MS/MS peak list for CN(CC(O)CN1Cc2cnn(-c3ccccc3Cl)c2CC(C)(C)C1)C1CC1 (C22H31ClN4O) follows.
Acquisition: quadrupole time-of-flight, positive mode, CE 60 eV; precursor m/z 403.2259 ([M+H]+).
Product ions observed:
strong (>30%): 84.081 143.074 170.084
medium (5-30%): 82.065 86.061 86.097 128.107 155.062 169.077 183.097 195.092 205.053 209.108 210.113 245.085
weak (<5%): 130.123 229.055 230.061
Ion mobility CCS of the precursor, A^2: 198.6
